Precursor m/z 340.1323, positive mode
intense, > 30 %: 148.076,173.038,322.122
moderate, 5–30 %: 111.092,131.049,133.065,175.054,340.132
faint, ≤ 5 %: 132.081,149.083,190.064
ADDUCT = [M+H]+
CANDIDATE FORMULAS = C18H18ClN5 (-0.1 ppm), C15H21N3O4S (-0.7 ppm), C9H20F3N3O7 (-0.9 ppm); 30 CHNOPSFCl formulas within 5 ppm
FORMULA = C15H21N3O4S
FRAGMENTS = 322.122 C15H20N3O3S+; 173.038 C6H9N2O2S+; 148.076 C9H10NO+
SMILES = c1coc2c1C(O)(CNS(=O)(=O)c1c(C)nn(C)c1C)CCC2
INSTRUMENT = Orbitrap ID-X
COLLISION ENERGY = NCE 20%
